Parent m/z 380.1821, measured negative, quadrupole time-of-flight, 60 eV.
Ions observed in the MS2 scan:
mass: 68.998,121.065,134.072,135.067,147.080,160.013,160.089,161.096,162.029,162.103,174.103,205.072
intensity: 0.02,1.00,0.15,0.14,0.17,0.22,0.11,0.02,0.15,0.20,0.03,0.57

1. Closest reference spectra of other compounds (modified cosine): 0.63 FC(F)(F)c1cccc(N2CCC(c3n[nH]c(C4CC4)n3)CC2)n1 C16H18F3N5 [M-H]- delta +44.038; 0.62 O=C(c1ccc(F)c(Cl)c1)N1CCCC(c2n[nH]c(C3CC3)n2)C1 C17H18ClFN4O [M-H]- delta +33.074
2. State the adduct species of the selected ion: [M-H]-
3. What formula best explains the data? C17H22F3N7
4. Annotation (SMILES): CN(C)c1cc(C(F)(F)F)nc(N2CCCC(c3n[nH]c(C4CC4)n3)C2)n1
